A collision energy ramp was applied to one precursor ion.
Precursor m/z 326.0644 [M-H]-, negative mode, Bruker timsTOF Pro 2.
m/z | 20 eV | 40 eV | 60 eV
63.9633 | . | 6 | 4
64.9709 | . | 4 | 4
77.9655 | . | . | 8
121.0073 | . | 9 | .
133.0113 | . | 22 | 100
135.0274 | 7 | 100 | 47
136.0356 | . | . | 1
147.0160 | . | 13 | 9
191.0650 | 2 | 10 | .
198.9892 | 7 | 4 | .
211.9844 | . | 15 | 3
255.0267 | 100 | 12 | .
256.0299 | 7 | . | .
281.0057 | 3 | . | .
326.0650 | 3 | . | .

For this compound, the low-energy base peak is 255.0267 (C10H11N2O2S2-) and the high-energy base peak is 133.0113 (C8H5S-).
Key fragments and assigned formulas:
255.0267 C10H11N2O2S2-, 211.9844 C8H6NO2S2-, 135.0274 C8H7S-, 133.0113 C8H5S-
Molecular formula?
C13H17N3O3S2
Translate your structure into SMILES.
c1sc2ccccc2c1S(=O)(=O)NCCNC(=O)NCC
What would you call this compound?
1-[2-(1-benzothiophene-3-sulfonamido)ethyl]-3-ethylurea
